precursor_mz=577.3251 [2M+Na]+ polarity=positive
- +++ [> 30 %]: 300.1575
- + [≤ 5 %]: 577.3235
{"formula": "C16H23NO3", "fragments": "300.1575 C16H23NNaO3+", "rdbe": "6", "instrument": "Bruker timsTOF Pro 2", "collision_energy": "20 eV", "ccs": "228.4"}
